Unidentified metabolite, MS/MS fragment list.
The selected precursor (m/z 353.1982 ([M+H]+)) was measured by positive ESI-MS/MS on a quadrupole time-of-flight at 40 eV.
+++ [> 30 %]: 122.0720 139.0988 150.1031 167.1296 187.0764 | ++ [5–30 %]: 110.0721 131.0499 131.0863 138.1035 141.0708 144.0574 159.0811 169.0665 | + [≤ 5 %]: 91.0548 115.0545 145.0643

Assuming [M+H]+, what neutral mass results? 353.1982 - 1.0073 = 352.1909 Da.
Accurate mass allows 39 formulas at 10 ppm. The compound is C20H24N4O2 (+2.8 ppm, 11 rings plus double bonds).
Fragment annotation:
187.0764 C12H11O2+, loss of C8H14N4
169.0665 C12H9O+, loss of C8H16N4O
167.1296 C8H15N4+, loss of C12H10O2
159.0811 C11H11O+, loss of C9H14N4O
150.1031 C8H12N3+, loss of C12H13NO2
139.0988 C6H11N4+, loss of C14H14O2
138.1035 C7H12N3+, loss of C13H13NO2
122.0720 C6H8N3+, loss of C14H17NO2
110.0721 C5H8N3+, loss of C15H17NO2
Fragment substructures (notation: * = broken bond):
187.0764 *C(=O)C1CC12CCOc1ccccc12
167.1296 *NCc1nnc(C2CCC2)n1C
159.0811 *C1CC12CCOc1ccccc12
150.1031 *Cc1nnc(C2CCC2)n1C
What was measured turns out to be Cn1c(CNC(=O)C2CC23CCOc2ccccc23)nnc1C1CCC1, i.e. C20H24N4O2.
